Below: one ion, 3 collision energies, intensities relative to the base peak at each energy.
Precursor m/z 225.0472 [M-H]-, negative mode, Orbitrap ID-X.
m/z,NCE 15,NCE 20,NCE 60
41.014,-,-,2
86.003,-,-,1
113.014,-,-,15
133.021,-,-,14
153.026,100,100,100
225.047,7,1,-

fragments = 153.026 C7H3F2N2-, 133.021 C7H2FN2-, 113.014 C7HN2-
formula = C10H8F2N2O2
smiles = O=C(O)CCn1cnc2cc(F)c(F)cc21
name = 3-(5,6-difluoro-1H-1,3-benzodiazol-1-yl)propanoic acid
